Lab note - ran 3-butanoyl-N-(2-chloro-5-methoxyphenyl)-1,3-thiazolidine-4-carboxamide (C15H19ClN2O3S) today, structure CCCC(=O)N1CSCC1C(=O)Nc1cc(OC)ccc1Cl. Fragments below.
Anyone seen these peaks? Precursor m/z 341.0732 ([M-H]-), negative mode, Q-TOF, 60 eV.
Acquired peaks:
# small [up to 5%]
112.078 [C6H10NO-]	84.975 [C3HOS-]
# medium [5 to 30%]
105.022
# large [over 30%]
156.022 [C7H7ClNO-]	140.999
Ion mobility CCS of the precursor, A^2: 178.5
